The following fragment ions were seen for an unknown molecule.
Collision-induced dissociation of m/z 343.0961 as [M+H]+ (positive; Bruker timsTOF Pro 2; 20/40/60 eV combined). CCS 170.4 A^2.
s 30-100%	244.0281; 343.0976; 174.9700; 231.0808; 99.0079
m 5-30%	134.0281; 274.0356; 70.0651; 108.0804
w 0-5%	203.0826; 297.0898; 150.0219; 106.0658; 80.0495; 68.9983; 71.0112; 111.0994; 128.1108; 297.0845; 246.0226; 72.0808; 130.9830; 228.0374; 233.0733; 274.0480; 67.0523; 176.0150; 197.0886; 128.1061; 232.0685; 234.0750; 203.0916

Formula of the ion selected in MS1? C14H19N2O6S+. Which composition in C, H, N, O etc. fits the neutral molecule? C14H18N2O6S. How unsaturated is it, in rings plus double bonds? 7. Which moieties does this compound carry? carboxylic acid, amide, sulfonamide, pyrrolidine, furan. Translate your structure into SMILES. C1CC(C(=O)N2CCCC2)N(S(=O)(=O)c2ccc(C(=O)O)o2)C1. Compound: 5-{[2-(pyrrolidine-1-carbonyl)pyrrolidin-1-yl]sulfonyl}furan-2-carboxylic acid.
